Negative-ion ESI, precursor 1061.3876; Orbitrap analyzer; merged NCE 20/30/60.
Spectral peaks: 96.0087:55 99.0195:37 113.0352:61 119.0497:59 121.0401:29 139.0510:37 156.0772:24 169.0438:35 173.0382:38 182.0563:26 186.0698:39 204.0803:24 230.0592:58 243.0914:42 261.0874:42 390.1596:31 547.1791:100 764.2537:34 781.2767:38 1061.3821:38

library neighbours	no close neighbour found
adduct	[M-H]-
formula	C49H62N10O13S2
smiles	CSCCC(NC(=O)C(Cc1ccc(O)cc1)NC(=O)C(N)CC(=O)O)C(=O)NCC(=O)NC(Cc1c[nH]c2ccccc12)C(=O)NC(CCSC)C(=O)NC(CC(=O)O)C(=O)NC(Cc1ccccc1)C(N)=O
